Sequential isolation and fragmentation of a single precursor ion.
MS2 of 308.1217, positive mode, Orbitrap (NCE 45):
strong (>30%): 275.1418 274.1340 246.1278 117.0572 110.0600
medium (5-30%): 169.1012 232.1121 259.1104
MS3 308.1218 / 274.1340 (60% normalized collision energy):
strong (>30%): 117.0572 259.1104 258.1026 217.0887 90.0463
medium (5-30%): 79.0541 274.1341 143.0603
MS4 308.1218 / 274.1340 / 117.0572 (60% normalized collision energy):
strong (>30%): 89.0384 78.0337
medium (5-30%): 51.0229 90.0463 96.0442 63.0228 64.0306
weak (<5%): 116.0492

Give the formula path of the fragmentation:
C18H18N3S+, minus H2S gives C18H16N3+
{"adduct": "[M+H]+", "formula": "C18H17N3S", "name": "3-(4-ethylphenyl)-6-(pyridin-2-ylmethylsulfanyl)pyridazine", "smiles": "CCc1ccc(-c2ccc(SCc3ccccn3)nn2)cc1"}
